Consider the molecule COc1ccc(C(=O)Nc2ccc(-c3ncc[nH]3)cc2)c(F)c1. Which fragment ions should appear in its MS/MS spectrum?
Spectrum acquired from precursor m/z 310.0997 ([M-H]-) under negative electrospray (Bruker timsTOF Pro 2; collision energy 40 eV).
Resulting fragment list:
strong (>30%): 157.0641 184.0519 [C10H6N3O-]
medium (5-30%): 105.0345 [C7H5O-] 247.0756 125.0403 [C7H6FO-] 111.0247 [C6H4FO-] 110.0174 275.0690 [C16H9N3O2-]
Ion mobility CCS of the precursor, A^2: 178.3
